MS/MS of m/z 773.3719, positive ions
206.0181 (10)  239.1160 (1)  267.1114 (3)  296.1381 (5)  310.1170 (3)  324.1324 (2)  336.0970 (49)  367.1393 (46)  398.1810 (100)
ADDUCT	[2M+Na]+
FORMULA	C18H25N5O4
FRAGMENTS	310.1170 C15H17N3NaO3+, 296.1381 C15H19N3NaO2+, 267.1114 C14H16N2NaO2+
RDBE	9
SMILES	CNC(=O)NC(=O)CN(CC(=O)NC(=O)NC)CC1(c2ccccc2)CC1
INSTRUMENT	Bruker timsTOF Pro 2
COLLISION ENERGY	stepped 20/40/60 eV
CCS	265.2
